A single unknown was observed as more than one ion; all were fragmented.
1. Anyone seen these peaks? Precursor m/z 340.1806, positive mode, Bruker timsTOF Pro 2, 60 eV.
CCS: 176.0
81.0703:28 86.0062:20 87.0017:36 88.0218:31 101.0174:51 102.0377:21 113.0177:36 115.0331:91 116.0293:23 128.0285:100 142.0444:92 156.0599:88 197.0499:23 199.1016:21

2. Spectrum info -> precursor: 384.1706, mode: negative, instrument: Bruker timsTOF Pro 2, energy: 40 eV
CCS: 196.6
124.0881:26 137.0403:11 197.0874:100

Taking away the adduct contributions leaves 339.1733 from 340.1806 as [M+H]+, 339.1724 from 384.1706 as [M+HCOO]-.
Q: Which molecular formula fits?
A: C15H25N5O2S
Q: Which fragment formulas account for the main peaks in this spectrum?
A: from the [M+H]+ precursor, 156.0599 C6H10N3S+, 142.0444 C5H8N3S+, 128.0285 C4H6N3S+, 113.0177 C4H5N2S+, 101.0174 C3H5N2S+
Q: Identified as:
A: 4-(3-methyl-1,2,4-thiadiazol-5-yl)-N-[(1r,4r)-4-hydroxycyclohexyl]-1,4-diazepane-1-carboxamide
Q: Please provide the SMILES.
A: Cc1nsc(N2CCCN(C(=O)NC3CCC(O)CC3)CC2)n1
